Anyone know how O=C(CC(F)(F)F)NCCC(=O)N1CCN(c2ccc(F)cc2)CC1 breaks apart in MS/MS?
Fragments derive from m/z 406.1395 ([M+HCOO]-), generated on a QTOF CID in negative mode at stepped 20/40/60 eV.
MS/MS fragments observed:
126.018 (32, C3H3F3NO-), 360.134 (100, C16H18F4N3O2-)
Ion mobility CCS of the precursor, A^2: 191.0
